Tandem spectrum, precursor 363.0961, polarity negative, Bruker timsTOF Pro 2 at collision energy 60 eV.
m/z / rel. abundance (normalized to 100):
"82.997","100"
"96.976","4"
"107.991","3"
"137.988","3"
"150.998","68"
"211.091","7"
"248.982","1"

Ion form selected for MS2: [M-H]-
Anyone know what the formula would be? C16H20N4O2S2
Which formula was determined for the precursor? C16H19N4O2S2-
Fragment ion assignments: 150.998 C6H3N2OS-, 82.997 C4H3S-
Predicted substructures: amide, tertiary amine, piperazine, thiophene, thiazole
Write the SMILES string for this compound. CCN1CCN(C(=O)Cc2csc(NC(=O)c3cccs3)n2)CC1
Compound: N-{4-[2-(4-ethylpiperazin-1-yl)-2-oxoethyl]-1,3-thiazol-2-yl}thiophene-2-carboxamide
